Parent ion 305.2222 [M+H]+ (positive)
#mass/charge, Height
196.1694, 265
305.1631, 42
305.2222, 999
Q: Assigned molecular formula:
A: C18H28N2O2
Q: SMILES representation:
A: Cc1cnccc1OCC1CCN(CC2CCCOC2)CC1
Q: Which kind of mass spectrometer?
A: Orbitrap ID-X
Q: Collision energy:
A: NCE 15%
